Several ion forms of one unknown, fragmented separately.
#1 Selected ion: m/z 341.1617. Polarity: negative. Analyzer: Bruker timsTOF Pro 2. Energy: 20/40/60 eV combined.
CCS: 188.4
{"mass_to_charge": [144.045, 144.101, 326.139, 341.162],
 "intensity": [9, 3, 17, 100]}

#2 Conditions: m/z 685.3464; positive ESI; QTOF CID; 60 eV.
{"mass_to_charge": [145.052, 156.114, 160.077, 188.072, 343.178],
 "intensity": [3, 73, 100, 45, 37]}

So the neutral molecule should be 342.1690 from 341.1617 as [M-H]-, 342.1696 from 685.3464 as [2M+H]+.
Formula: C18H22N4O3
Fragments: from the [M-H]- precursor, 326.139 C17H18N4O3-, 144.045 C9H6NO-
Smiles: COc1ccc2[nH]cc(CC(=O)N3CCC4C(C3)NC(=O)N4C)c2c1
